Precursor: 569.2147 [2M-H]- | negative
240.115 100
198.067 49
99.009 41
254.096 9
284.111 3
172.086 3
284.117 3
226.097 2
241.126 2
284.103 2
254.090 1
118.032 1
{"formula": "C15H15N3O3", "smiles": "O=C(O)C1CC(=O)N(c2cccc(Cn3cccn3)c2)C1", "instrument": "Bruker timsTOF Pro 2", "collision_energy": "60 eV", "ccs": "227.3"}
